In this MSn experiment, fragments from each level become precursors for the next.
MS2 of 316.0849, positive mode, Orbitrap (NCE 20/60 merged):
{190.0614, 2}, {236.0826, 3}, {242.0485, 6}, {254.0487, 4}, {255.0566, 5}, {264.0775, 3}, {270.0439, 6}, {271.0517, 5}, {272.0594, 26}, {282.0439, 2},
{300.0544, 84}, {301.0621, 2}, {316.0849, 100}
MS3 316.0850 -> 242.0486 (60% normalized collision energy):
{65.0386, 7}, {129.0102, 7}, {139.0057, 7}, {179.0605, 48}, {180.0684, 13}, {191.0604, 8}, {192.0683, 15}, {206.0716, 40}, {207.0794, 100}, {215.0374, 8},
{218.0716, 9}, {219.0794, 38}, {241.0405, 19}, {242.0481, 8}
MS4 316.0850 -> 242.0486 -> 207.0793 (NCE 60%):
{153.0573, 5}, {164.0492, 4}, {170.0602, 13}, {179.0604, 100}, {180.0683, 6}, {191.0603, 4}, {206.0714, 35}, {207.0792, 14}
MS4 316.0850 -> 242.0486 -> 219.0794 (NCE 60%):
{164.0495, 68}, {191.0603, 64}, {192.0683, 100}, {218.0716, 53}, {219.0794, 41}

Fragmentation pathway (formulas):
C16H15ClN3O2+ -(C3H6O2)-> C13H9ClN3+ -(Cl)-> C13H9N3+
Precursor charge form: [M+H]+. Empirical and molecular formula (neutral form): C16H14ClN3O2. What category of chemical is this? Diazanaphthalenes / Benzodiazines. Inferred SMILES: COc1cc2ncnc(Nc3cccc(Cl)c3)c2cc1OC. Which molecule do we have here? Tyrphostin.
